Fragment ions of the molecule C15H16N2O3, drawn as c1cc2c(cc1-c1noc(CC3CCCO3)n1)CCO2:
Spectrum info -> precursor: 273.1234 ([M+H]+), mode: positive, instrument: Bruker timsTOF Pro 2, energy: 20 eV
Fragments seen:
strong (>30%): 71.049 161.071
medium (5-30%): 111.044 163.087 273.122
weak (<5%): 113.060 203.080
Collision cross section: 166.9
